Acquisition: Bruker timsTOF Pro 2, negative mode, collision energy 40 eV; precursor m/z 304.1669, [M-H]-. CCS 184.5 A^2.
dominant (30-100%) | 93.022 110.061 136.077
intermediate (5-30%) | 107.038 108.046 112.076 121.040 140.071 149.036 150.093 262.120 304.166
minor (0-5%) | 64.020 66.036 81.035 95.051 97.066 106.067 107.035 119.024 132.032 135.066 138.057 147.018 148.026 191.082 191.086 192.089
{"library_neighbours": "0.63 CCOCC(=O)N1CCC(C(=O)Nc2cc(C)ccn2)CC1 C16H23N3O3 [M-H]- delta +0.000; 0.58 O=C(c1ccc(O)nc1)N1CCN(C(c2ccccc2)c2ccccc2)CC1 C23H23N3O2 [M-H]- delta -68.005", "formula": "C16H23N3O3", "groups": "amide, lactam, pyridine", "smiles": "CCCOc1cc(CNC(=O)C2CC(C)CC(=O)N2)ccn1"}
